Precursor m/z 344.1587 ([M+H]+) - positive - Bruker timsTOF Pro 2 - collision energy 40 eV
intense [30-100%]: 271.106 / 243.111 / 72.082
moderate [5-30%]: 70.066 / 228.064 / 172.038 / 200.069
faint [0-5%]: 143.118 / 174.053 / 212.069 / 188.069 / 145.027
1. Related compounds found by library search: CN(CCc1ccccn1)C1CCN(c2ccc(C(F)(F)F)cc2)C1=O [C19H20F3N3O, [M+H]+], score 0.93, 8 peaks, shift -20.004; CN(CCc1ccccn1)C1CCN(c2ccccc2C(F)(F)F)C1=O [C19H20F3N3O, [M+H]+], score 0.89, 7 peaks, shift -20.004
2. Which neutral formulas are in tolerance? C9H20F3N9S (-0.1 ppm), C16H20F3N3O2 (+1.9 ppm), C19H19F2N3O (+5.3 ppm), C11H21N9O2S (-7.2 ppm); 52 CHNOPSFCl formulas within 10 ppm
3. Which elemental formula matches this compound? C16H20F3N3O2
4. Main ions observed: 271.106 C13H14F3N2O+, 243.111 C12H14F3N2+, 228.064 C11H9F3NO+, 72.082 C4H10N+, 70.066 C4H8N+
5. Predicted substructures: amide; lactam; tertiary amine; benzene ring; trifluoromethyl
6. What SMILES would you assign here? CNC(=O)CCN(C)C1CCN(c2ccc(C(F)(F)F)cc2)C1=O
7. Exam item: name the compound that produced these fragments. N-methyl-3-[methyl({2-oxo-1-[4-(trifluoromethyl)phenyl]pyrrolidin-3-yl})amino]propanamide
